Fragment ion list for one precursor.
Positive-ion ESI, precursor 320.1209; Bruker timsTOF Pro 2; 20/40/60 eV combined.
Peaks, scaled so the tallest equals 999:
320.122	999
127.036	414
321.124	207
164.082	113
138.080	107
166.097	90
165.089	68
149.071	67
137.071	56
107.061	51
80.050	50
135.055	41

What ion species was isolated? [M+H]+. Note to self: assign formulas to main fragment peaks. 166.097 C8H12N3O+; 164.082 C8H10N3O+; 149.071 C8H9N2O+; 137.071 C7H9N2O+; 127.036 C7H5F2+. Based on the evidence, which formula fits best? C16H15F2N3O2. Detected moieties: amide; benzene ring; aryl fluoride. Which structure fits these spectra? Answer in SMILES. Cn1nc2c(cc1=O)CN(C(=O)Cc1cccc(F)c1F)CC2.
